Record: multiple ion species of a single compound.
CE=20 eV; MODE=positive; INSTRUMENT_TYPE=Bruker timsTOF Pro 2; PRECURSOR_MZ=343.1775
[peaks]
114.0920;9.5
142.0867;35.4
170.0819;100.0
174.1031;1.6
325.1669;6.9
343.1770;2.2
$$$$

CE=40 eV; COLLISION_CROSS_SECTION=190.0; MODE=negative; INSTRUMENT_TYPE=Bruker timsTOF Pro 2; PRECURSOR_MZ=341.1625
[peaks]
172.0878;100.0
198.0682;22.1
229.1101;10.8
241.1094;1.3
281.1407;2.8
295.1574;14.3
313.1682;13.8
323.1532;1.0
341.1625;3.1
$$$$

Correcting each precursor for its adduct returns 342.1702 from 343.1775 as [M+H]+; 342.1698 from 341.1625 as [M-H]-.
formula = C18H22N4O3
fragments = from the [M+H]+ precursor, 325.1669 C18H21N4O2+; 170.0819 C8H12NO3+; 142.0867 C7H12NO2+; 114.0920 C6H12NO+
smiles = Cc1ccccc1-c1cc(NC(=O)CN2CCCCC(O)C2=O)[nH]n1
name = 2-(3-hydroxy-2-oxoazepan-1-yl)-N-[3-(2-methylphenyl)-1H-pyrazol-5-yl]acetamide
